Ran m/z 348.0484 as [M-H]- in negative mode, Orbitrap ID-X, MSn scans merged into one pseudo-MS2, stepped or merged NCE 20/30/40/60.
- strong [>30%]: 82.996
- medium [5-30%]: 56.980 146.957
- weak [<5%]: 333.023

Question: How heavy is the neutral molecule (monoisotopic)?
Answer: 349.0555
Question: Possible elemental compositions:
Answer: C15H15N3O3S2 (+0.6 ppm), C9H21Cl2N5OS2 (-2.2 ppm), C9H13Cl2N9O2 (-3.6 ppm); 57 CHNOPSFCl formulas within 5 ppm
Question: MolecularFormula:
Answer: C15H15N3O3S2
Question: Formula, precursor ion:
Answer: C15H14N3O3S2-
Question: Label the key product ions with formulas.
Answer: 82.996 C4H3S-
Question: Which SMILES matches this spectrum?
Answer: Cc1c(NS(=O)(=O)c2cccs2)c(=O)n(-c2ccccc2)n1C
